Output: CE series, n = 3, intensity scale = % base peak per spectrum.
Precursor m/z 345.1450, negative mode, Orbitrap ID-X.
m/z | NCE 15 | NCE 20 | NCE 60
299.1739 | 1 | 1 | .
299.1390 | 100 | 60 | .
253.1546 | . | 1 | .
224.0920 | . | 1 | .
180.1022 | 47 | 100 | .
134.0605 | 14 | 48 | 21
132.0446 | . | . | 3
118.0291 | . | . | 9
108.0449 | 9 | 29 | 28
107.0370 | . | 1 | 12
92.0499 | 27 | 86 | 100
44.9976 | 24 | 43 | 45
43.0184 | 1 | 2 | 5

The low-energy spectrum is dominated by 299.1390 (C17H19N2O3-), the high-energy spectrum by 92.0499 (C6H6N-).
Q: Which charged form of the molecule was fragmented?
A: [M+HCOO]-
Q: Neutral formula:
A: C17H20N2O3
Q: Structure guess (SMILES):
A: CCOCCOc1ccccc1NC(=O)Nc1ccccc1
